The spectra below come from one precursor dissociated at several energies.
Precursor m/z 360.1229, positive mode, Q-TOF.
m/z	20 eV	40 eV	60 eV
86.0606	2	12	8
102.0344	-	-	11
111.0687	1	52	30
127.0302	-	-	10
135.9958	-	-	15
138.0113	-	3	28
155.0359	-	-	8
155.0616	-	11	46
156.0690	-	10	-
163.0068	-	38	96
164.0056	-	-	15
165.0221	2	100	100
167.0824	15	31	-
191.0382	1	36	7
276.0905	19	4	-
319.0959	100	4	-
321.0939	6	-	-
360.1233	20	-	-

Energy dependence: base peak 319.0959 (C15H16ClN4O2+) at low CE -> 165.0221 (C8H6ClN2+) at high CE.
ADDUCT	[M+H]+
FORMULA	C17H18ClN5O2
SMILES	Cc1noc(C2COCCN2C2CN(c3cccc(Cl)c3C#N)C2)n1
NAME	2-chloro-6-{3-[3-(3-methyl-1,2,4-oxadiazol-5-yl)morpholin-4-yl]azetidin-1-yl}benzonitrile
